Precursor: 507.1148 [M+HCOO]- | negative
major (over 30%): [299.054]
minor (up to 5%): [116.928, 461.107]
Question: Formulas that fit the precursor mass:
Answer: C22H22O11 (+0.8 ppm), C20H27FO7S2 (-3.5 ppm), C18H30Cl2F2N2OS2 (+4.6 ppm); 188 CHNOPSFCl formulas within 5 ppm
Question: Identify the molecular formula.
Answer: C22H22O11
Question: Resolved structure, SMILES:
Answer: O(C)c1cc(O)c2c(=O)c(-c3ccc(O)cc3OC3OC(CO)C(O)C(O)C3O)coc2c1
Question: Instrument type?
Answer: Orbitrap ID-X
Question: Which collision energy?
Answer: 20% (normalized)
